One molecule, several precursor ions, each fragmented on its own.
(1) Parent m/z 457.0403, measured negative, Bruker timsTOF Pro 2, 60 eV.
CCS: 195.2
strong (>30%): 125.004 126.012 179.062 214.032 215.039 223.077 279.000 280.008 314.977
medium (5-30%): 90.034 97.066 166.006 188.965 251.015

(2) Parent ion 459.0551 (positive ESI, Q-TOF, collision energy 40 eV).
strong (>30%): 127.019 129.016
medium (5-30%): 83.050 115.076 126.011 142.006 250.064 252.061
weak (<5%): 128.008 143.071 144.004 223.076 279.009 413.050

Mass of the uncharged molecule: 458.0476 from 457.0403 as [M-H]-, 458.0478 from 459.0551 as [M+H]+.
Formula: C19H20Cl2N2O5S
Fragments: from the [M-H]- precursor, 314.977 C12H9Cl2N2O2S-; 279.000 C12H8ClN2O2S-; 166.006 C8H5ClNO-; 126.012 C6H5ClN-; 97.066 C6H9O-
Smiles: CC(C)(CC(=O)O)CC(=O)Nc1ccc(Cl)c(S(=O)(=O)Nc2cccc(Cl)c2)c1
